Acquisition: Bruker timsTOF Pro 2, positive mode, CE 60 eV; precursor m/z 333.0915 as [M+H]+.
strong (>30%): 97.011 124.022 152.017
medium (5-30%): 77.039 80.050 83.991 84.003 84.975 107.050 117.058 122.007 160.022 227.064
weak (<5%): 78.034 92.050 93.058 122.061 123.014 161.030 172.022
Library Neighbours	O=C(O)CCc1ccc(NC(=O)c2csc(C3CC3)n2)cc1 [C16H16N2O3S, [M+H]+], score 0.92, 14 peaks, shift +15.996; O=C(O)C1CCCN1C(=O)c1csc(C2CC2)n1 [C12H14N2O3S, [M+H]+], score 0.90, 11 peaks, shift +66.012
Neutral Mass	332.0831
Candidate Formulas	C15H21ClO4S (-2.1 ppm), C16H16N2O4S (+3.4 ppm), C21H16O2S (-8.7 ppm); 88 CHNOPSFCl formulas within 10 ppm
Formula	C16H16N2O4S
Fragments	152.017 C7H6NOS+, 124.022 C6H6NS+, 107.050 C7H7O+
Diagnostic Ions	77.039 = phenyl
Smiles	Cc1cc(OCC(=O)O)ccc1NC(=O)c1csc(C2CC2)n1
